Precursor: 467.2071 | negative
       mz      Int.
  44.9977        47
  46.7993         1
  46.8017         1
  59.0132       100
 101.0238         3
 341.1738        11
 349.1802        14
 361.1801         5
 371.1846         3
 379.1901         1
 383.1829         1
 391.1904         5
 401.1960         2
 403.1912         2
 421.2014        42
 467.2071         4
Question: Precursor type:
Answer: [M+HCOO]-
Question: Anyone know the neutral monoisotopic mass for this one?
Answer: 422.2105
Question: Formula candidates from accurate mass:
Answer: C13H31N10O2PS (-0.2 ppm), C19H35F5S2 (-2.7 ppm), C27H34S2 (-3.1 ppm), C23H31FO6 (-3.7 ppm), C19H35O8P (+4.6 ppm); 59 CHNOPSFCl formulas within 5 ppm
Question: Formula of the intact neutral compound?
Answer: C23H31FO6
Question: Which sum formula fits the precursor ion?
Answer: C24H32FO8-
Question: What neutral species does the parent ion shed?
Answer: CH2O2 (formic acid from the adduct) to 421.2014
Question: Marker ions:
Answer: 59.0132 = acetate or sugar cross-ring ion
Question: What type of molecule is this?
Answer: Lipids and lipid-like molecules > Steroids and steroid derivatives > Pregnane steroids
Question: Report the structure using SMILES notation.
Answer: CC(=O)OCC(=O)C1(O)CCC2C3CCC4=CC(=O)CCC4(C)C3(F)C(O)CC21C
Question: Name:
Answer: Fludrocortisone acetate
Question: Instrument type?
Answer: Orbitrap ID-X
Question: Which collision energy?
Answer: NCE 20
